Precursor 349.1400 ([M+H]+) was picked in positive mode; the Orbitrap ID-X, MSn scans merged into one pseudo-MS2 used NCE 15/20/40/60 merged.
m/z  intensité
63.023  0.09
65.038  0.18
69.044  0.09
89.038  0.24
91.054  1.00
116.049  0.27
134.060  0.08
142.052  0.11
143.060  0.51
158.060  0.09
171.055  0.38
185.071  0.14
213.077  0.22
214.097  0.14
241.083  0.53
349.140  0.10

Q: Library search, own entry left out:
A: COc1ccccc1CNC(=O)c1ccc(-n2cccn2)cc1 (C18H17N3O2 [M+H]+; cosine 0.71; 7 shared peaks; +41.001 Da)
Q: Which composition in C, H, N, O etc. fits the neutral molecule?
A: C18H16N6O2
Q: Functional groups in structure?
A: ester, benzene ring, pyridine
Q: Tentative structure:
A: n1nc2n(n1)C(c1ccccn1)C(C(=O)OCc1ccccc1)=C(C)N2
